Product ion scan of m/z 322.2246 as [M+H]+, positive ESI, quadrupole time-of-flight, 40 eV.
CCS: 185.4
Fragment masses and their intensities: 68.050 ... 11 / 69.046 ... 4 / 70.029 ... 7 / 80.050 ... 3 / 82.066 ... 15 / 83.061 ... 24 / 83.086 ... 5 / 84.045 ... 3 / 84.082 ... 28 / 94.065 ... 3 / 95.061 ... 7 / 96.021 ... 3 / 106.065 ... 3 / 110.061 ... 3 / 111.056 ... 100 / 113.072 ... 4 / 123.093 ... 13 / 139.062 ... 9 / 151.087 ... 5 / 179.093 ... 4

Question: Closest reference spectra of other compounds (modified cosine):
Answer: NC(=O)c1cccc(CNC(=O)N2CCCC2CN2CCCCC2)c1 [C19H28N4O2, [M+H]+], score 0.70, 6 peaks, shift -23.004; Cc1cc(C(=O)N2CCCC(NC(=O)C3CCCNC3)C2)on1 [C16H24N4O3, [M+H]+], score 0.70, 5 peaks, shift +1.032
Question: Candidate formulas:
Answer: C16H27N5O2 (+2.6 ppm), C15H32ClN3O2 (-3.1 ppm), C11H28ClN9 (+5.3 ppm); 10 CHNOPSFCl formulas within 10 ppm
Question: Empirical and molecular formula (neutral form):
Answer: C16H27N5O2
Question: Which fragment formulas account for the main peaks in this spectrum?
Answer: 179.093 C8H11N4O+, 139.062 C5H7N4O+, 96.021 C3H2N3O+, 84.082 C5H10N+, 83.086 C6H11+, 82.066 C5H8N+, 70.029 C3H4NO+, 68.050 C4H6N+
Question: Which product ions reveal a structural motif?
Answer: 84.082 = tetrahydropyridinium (piperidine type)
Question: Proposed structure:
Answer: NCCn1cc(C(=O)N2CCC(OCC3CCCC3)CC2)nn1
